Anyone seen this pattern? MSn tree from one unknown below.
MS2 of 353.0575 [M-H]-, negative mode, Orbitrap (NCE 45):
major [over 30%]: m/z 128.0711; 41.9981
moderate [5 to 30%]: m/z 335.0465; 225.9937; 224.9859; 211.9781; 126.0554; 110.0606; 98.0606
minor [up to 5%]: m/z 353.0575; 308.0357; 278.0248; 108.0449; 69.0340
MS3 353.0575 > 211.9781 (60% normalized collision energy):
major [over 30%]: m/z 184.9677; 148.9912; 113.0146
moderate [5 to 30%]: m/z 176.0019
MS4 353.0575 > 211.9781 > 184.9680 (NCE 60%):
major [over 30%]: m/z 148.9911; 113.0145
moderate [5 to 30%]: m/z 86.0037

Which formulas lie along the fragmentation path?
C15H15Cl2N4O2- -(C7H11NO2)-> C8H4Cl2N3- -(CHN)-> C7H3Cl2N2-
{"formula": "C15H16Cl2N4O2", "smiles": "NC(=O)C1(CNc2cnc3cc(Cl)c(Cl)cc3n2)CCOCC1"}
